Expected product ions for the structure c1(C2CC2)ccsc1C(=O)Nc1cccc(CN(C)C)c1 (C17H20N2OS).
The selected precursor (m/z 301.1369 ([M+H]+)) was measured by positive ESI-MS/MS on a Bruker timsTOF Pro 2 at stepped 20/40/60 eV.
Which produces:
301.137   54 | 256.080   28 | 222.092   33 | 204.081   9 | 132.045   100 | 123.027   34 | 104.050   13 | 77.039   21
